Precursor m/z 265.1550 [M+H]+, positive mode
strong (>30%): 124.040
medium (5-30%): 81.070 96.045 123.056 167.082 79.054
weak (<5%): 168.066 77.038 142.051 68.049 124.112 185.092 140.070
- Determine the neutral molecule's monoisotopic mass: 264.1474
- Candidate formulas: C14H20N2O3 (+1.3 ppm), C12H25O4P (-5.0 ppm), C14H23ClF2 (+7.9 ppm); 12 CHNOPSFCl formulas within 10 ppm
- Assigned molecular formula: C14H20N2O3
- What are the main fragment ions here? 167.082 C8H11N2O2+, 124.040 C6H6NO2+, 123.056 C6H7N2O+, 96.045 C5H6NO+, 81.070 C6H9+
- Can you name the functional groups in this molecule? amide, morpholine
- Please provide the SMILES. CCc1nc(C(=O)N2CCOC3(CCCC3)C2)co1
- Which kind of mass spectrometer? Bruker timsTOF Pro 2
- Which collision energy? 40 eV
- Collision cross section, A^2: 160.1
